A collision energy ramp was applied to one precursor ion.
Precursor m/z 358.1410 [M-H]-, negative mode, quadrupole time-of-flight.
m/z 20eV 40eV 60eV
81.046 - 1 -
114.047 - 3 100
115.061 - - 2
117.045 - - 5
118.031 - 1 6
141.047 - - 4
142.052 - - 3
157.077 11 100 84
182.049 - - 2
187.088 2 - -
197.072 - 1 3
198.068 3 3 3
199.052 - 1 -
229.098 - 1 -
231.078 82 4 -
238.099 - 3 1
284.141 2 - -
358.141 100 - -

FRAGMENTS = 157.077 C10H9N2-
FORMULA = C18H21N3O5
SMILES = COc1ccccc1-c1nn(C)cc1C(=O)N1CCOC(CC(=O)O)C1
